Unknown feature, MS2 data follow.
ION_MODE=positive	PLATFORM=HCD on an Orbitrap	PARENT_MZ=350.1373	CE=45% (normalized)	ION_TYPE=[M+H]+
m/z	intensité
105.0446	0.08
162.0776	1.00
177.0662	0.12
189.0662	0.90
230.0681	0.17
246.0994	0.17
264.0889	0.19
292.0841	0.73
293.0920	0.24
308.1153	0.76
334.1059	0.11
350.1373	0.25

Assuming [M+H]+, subtracting the adduct gives 350.1373 - 1.0073 = 349.1300 Da for the neutral.
At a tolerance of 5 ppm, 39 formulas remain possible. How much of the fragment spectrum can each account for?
C14H16FN7O3 +0.5 ppm, 96%
C11H20ClF4N5O +2.2 ppm, 75%
C17H15N7O2 +3.7 ppm, 98%
C9H16F5N7O2 +4.2 ppm, 75%
Candidate C17H15N7O2 preferred (+3.7 ppm, RDBE 14); candidates such as C14H16FN7O3 achieve the same coverage only with more heteroatom kinds.
Can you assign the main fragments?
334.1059 C16H12N7O2+, loss of CH4
189.0662 C10H9N2O2+, loss of C7H7N5
177.0662 C9H9N2O2+, loss of C8H7N5
162.0776 C7H8N5+, loss of C10H8N2O2
Fragment-to-structure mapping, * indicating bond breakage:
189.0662 *c1ncnc2cc(OC)c(OC)cc12
162.0776 *n1nc(-c2ccccn2)nc1N
Class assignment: Organoheterocyclic compounds > Diazanaphthalenes > Benzodiazines
The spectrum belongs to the C17H15N7O2 compound COc1cc2ncnc(-n3nc(-c4ccccn4)nc3N)c2cc1OC.
